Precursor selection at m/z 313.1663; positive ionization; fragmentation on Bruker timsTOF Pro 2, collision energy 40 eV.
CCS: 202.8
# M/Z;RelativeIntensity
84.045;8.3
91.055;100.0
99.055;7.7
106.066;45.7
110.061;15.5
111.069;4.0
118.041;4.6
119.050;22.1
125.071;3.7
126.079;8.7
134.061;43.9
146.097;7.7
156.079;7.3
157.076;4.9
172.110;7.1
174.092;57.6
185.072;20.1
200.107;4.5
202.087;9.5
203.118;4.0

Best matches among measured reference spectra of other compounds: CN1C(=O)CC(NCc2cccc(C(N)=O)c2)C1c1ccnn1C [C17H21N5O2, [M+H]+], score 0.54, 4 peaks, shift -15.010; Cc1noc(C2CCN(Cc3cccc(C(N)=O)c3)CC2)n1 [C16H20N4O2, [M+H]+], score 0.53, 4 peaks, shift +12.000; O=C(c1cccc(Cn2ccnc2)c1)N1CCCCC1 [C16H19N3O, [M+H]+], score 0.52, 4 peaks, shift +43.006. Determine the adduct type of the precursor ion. [M+H]+. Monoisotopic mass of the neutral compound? 312.1586. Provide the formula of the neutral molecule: C17H20N4O2. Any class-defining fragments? 91.055 = benzyl/tropylium. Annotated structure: CC1NC(=O)CCC1NC(=O)c1ccc(Cn2ccnc2)cc1.
